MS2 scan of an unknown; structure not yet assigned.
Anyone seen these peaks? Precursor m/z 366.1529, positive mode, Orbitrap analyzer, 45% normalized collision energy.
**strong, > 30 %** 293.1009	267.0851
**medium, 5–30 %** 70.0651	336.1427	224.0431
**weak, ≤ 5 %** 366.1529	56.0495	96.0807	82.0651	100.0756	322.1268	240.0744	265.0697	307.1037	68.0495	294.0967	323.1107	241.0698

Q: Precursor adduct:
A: [M+H]+
Q: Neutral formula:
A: C17H18F3N5O
Q: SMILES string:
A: FC(F)(F)c1cc(N2CCN(C3COC3)CC2)nc(-c2cccnc2)n1
